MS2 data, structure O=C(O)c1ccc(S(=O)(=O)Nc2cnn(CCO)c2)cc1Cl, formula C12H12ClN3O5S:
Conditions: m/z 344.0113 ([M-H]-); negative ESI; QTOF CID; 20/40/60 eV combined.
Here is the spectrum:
>30%: 174.963, 300.022. 5-30%: 111.001. <5%: 254.988.
Collision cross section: 163.8
